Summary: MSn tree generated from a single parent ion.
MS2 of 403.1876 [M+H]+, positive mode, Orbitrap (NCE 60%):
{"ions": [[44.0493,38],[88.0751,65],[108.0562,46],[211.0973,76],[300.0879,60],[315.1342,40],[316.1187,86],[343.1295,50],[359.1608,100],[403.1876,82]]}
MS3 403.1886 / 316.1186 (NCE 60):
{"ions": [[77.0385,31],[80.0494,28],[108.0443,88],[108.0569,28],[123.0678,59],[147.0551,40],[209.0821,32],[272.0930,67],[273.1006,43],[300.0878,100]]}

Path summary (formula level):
C22H23N6O2+, minus C4H9NO gives C18H14N5O+
Question: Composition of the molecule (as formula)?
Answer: C22H22N6O2
Question: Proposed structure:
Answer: COc1ccc(Nc2nc(N3CCOCC3)c3cnn(-c4ccccc4)c3n2)cc1
